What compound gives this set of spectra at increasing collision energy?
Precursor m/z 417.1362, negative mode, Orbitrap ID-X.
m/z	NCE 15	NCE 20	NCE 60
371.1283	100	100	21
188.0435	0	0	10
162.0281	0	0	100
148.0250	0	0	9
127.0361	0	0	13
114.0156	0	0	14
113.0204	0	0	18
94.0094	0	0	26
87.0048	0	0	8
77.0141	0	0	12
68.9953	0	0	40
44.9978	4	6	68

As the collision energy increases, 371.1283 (C17H16F5N4-) gives way to 162.0281 (C5H3F3N3-) as the dominant ion.
adduct	[M+HCOO]-
fragments	371.1283 C17H16F5N4-; 162.0281 C5H3F3N3-; 127.0361 C7H5F2-; 114.0156 C5H2F2N-; 113.0204 C6H3F2-; 77.0141 C4HN2-; 68.9953 CF3-
formula	C17H17F5N4
class	Piperidines / Benzylpiperidines
smiles	Fc1ccc(CN2CCC(Nc3ccc(C(F)(F)F)nn3)CC2)cc1F
